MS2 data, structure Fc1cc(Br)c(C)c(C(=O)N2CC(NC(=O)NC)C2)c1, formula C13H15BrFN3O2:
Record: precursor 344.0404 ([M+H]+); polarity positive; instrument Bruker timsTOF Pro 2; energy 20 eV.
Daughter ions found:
113.0713,27
131.0817,73
214.9505,100
231.9772,2
269.0096,4
287.0190,11
312.9993,3
344.0405,94
Ion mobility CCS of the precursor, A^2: 168.4
